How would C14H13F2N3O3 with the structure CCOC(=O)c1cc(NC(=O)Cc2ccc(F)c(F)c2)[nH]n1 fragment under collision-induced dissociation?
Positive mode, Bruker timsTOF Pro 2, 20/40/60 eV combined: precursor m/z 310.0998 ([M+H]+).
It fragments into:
Tall (> 30 %): 127.0361 [C7H5F2+] / 264.0586 [C12H8F2N3O2+] | Medium (5–30 %): 110.0356 / 246.0482 [C12H6F2N3O+] / 282.0690 [C12H10F2N3O3+] | Short (≤ 5 %): 101.0205 / 310.1006 [C14H14F2N3O3+]
